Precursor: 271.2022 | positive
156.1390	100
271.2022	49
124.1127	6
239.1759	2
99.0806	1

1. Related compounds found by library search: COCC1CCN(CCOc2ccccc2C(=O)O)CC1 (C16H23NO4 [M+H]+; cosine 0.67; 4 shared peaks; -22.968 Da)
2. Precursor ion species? [M+H]+
3. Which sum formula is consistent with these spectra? C14H26N2O3
4. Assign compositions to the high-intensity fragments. 156.1390 C9H18NO+, 124.1127 C8H14N+
5. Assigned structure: CCC(NC1CCCC1OC)C(=O)N1CCOCC1
6. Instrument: Bruker timsTOF Pro 2
7. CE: 20 eV
8. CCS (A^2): 165.1
